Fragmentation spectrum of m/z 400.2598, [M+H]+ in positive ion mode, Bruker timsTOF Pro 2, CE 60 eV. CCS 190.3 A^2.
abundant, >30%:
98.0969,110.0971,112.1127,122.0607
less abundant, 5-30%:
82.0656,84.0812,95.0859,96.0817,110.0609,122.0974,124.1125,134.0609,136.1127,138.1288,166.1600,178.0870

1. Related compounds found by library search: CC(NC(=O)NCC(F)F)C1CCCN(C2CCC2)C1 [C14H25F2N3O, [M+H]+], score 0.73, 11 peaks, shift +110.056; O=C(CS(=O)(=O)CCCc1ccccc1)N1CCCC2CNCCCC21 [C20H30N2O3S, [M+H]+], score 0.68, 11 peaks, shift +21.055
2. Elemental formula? C23H33N3O3
3. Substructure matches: amide; tertiary amine; benzene ring; piperidine
4. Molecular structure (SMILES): N1(C2CCC2)CCCC(C(C)NC(=O)COc2cccc(NC(=O)C3CC3)c2)C1
